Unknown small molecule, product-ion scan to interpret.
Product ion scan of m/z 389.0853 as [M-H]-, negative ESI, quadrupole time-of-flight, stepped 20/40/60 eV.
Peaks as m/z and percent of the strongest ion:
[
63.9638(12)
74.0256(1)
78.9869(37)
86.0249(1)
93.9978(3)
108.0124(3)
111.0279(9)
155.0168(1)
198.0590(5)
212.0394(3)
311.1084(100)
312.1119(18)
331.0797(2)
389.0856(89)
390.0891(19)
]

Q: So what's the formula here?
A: C15H22N2O6S2
Q: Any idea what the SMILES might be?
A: N1(C(=O)c2cc(C)c(C)s2)CCOC(CN(CC(=O)O)S(C)(=O)=O)C1
